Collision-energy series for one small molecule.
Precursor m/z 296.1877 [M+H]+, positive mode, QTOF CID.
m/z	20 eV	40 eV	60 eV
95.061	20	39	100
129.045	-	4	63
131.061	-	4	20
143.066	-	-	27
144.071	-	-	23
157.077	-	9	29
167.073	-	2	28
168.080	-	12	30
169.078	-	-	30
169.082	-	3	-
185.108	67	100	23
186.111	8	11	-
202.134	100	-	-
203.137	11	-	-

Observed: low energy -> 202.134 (C12H16N3+) base peak; high energy -> 95.061 (C5H7N2+) base peak.
1. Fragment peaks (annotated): 202.134 C12H16N3+, 185.108 C12H13N2+, 169.078 C11H9N2+, 168.080 C12H10N+, 167.073 C12H9N+, 157.077 C10H9N2+, 131.061 C8H7N2+, 129.045 C8H5N2+
2. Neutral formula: C17H21N5
3. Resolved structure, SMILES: Cc1n[nH]cc1CNC1CCCN(c2ccccc2C#N)C1
4. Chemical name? 2-(3-{[(3-methyl-1H-pyrazol-4-yl)methyl]amino}piperidin-1-yl)benzonitrile
